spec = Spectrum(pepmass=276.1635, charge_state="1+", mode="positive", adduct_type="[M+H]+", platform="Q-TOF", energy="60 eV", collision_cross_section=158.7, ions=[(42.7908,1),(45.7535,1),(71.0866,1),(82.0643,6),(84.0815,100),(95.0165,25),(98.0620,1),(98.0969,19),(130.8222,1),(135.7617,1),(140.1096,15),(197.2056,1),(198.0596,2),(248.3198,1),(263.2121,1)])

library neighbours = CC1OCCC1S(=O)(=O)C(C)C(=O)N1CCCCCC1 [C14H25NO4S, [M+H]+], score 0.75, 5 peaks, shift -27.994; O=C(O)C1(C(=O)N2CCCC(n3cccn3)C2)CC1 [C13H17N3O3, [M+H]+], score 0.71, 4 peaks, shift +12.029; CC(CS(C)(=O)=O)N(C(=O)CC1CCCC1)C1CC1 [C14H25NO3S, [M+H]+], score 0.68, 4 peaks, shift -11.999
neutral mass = 275.1555
formula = C13H25NO3S
fragments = 98.0969 C6H12N+, 95.0165 C2H7O2S+, 84.0815 C5H10N+
smiles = CC(CS(C)(=O)=O)N(C(=O)CC(C)(C)C)C1CC1
